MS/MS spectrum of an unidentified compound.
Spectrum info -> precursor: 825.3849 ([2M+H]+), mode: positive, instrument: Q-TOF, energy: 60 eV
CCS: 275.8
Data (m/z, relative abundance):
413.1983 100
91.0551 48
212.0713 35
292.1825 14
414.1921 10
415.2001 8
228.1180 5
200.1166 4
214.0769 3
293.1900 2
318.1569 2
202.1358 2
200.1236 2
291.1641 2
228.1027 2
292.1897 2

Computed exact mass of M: 412.1899
Ion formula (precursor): C50H49N8O4+
Which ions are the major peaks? 413.1983 C25H25N4O2+, 212.0713 C13H10NO2+, 200.1166 C12H14N3+, 91.0551 C7H7+
Write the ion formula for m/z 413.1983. C25H25N4O2+
What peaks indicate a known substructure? 91.0551 = benzyl/tropylium
Formula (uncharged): C25H24N4O2
Calculate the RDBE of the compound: 16
Contained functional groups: amide, benzene ring, pyridine, piperidine, imidazole
What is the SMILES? O=C(c1ccc(OCc2ccccc2)nc1)N1CCC(c2nc3ccccc3[nH]2)CC1
